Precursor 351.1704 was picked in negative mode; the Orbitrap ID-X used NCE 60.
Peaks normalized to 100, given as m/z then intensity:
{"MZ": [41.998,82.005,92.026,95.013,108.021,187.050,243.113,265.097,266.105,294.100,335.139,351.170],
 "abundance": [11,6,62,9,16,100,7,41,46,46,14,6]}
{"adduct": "[M-H]-", "neutral_mass": "352.1787", "precursor_ion": "C21H23N2O3-", "fragments": "294.100 C17H14N2O3-, 266.105 C16H14N2O2-, 265.097 C16H13N2O2-, 187.050 C10H7N2O2-, 92.026 C6H4O-", "diagnostic_ions": "41.998 = cyanate", "formula": "C21H24N2O3", "rdbe": "11", "groups": "amide; lactam; methoxy; benzene ring", "smiles": "COc1cccc(C(=O)Nc2ccc3c(c2)CCC(=O)N3CC(C)C)c1"}
